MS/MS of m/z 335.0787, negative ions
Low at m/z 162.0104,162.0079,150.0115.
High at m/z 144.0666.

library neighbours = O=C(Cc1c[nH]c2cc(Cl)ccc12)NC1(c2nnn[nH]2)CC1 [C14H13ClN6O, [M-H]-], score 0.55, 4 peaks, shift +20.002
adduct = [M-H]-
candidate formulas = C10H18F2O10 (-2.5 ppm), C12H21ClN4OS2 (+4.3 ppm), C16H17ClN2O4 (-5.1 ppm), C10H17FN6O2S2 (+6.3 ppm), C14H16N4O4S (-9.7 ppm); 95 CHNOPSFCl formulas within 10 ppm
formula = C16H17ClN2O4
smiles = C1COCCC1(NC(=O)Cc1c[nH]c2ccc(Cl)cc12)C(=O)O
instrument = Bruker timsTOF Pro 2
collision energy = 60 eV
ccs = 179.6
